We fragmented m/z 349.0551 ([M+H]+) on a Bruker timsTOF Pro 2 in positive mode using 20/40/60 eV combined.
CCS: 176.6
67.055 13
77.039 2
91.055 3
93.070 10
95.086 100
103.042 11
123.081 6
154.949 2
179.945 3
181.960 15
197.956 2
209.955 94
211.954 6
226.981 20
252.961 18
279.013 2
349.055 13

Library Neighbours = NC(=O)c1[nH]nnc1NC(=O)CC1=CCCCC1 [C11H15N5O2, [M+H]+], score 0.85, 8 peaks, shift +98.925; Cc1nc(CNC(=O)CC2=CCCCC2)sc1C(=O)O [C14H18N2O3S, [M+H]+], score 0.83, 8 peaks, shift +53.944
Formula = C16H17BrN2O2
Groups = amide; benzene ring; aryl bromide
Smiles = O=C(NCc1nc2cc(Br)ccc2o1)C(C1CC1)C1CC1
